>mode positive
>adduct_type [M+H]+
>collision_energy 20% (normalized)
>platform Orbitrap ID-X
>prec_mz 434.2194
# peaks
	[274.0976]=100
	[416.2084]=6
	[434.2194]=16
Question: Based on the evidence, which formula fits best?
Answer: C24H27N5O3
Question: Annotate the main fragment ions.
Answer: 416.2084 C24H26N5O2+, 274.0976 C17H12N3O+
Question: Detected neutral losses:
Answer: H2O (water) to 416.2084
Question: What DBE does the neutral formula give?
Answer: 14
Question: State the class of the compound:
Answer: Pyrimidines and pyrimidine derivatives
Question: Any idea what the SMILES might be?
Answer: O=C(CCCCCCNC(=O)c1cnc(N(c2ccccc2)c2ccccc2)nc1)NO
